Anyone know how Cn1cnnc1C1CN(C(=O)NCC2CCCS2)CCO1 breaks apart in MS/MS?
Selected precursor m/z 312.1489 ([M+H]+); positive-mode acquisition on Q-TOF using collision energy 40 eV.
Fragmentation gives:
101.043 = 1000 <C5H9S+>
195.088 = 660 <C8H11N4O2+>
169.109 = 466 <C7H13N4O+>
86.060 = 300 <C4H8NO+>
98.072 = 269 <C4H8N3+>
84.056 = 177 <C3H6N3+>
126.066 = 124 <C5H8N3O+>
171.150 = 109 <C9H19N2O+>
140.082 = 82 <C6H10N3O+>
97.011 = 82 <C5H5S+>
114.066 = 79 <C4H8N3O+>
67.054 = 75 <C5H7+>
Ion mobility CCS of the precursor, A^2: 168.5
